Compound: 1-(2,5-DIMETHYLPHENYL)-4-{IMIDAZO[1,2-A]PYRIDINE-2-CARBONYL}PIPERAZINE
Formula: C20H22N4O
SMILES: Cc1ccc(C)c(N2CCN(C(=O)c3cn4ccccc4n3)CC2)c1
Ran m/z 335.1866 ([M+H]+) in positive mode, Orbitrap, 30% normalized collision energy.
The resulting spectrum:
strong (>30%): 188.0817
medium (5-30%): 292.1443 335.1862 214.0974
weak (<5%): 317.1758
